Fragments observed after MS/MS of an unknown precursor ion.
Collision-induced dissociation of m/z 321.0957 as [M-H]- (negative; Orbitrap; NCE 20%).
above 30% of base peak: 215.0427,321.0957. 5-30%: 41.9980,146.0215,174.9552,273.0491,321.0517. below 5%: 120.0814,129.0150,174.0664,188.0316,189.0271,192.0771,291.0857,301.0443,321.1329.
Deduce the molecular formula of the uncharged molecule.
C15H13F3N4O
Please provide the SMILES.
O=C(NC1CN(c2ccccn2)C1)c1ccc(C(F)(F)F)nc1
